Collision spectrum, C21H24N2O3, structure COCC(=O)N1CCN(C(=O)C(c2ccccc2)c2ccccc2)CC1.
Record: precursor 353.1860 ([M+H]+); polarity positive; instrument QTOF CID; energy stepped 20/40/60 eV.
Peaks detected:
M/Z | Int. | label
:-: | :-: | :-:
99.0926 | 3 | C5H11N2+
116.0712 | 5 | C5H10NO2+
151.0549 | 2 | 
152.0629 | 27 | 
159.1134 | 62 | C7H15N2O2+
165.0708 | 26 | C13H9+
167.0863 | 100 | C13H11+
353.1871 | 25 | C21H25N2O3+
